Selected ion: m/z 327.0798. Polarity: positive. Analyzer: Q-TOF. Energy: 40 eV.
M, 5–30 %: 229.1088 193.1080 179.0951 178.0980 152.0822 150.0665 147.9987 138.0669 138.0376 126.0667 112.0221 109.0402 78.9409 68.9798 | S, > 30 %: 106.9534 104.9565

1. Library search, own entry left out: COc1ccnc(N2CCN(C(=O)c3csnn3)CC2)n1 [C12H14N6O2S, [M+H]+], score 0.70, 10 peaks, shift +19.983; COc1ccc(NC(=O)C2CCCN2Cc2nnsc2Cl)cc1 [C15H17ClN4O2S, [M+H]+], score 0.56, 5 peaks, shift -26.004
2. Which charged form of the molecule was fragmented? [M+H]+
3. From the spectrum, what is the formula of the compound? C12H15ClN6OS
4. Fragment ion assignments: 178.0980 C9H12N3O+; 152.0822 C7H10N3O+; 150.0665 C7H8N3O+; 126.0667 C5H8N3O+; 109.0402 C5H5N2O+
5. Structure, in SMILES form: COc1ccnc(N2CCN(Cc3nnsc3Cl)CC2)n1
6. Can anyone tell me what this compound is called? 2-{4-[(5-chloro-1,2,3-thiadiazol-4-yl)methyl]piperazin-1-yl}-4-methoxypyrimidine
